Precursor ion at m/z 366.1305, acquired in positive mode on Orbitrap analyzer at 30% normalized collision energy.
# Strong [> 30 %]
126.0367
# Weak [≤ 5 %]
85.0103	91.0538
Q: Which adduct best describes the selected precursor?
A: [M+H]+
Q: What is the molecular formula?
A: C17H23N3O2S2
Q: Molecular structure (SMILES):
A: Cc1nc(C)c(CN(C)C2CN(S(=O)(=O)Cc3ccccc3)C2)s1
